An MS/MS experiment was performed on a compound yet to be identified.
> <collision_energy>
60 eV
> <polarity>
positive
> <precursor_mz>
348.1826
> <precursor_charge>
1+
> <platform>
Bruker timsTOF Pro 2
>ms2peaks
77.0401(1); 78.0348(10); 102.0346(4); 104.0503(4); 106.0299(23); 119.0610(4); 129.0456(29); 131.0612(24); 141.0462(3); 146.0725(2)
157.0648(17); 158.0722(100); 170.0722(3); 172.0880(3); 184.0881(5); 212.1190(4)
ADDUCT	[M+H]+
FORMULA	C20H21N5O
SMILES	C1CC(N(C)C(=O)c2ccncc2)CCN1c1ncnc2ccccc12
